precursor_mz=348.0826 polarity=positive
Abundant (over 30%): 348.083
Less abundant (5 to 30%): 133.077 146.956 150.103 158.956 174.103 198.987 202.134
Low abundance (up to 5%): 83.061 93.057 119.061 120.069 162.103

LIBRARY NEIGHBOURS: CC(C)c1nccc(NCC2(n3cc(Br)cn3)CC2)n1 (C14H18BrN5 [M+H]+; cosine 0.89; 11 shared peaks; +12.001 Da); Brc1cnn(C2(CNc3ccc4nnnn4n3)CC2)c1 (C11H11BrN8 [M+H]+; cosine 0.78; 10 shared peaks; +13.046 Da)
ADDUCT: [M+H]+
FORMULA: C15H18BrN5
FRAGMENTS: 202.134 C12H16N3+, 198.987 C7H8BrN2+, 150.103 C8H12N3+, 146.956 C3H4BrN2+, 133.077 C8H9N2+
SMILES: n1c(NCC2(n3cc(Br)cn3)CC2)cc(C)nc1C1CC1
INSTRUMENT: Bruker timsTOF Pro 2
COLLISION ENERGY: stepped 20/40/60 eV
CCS: 179.6
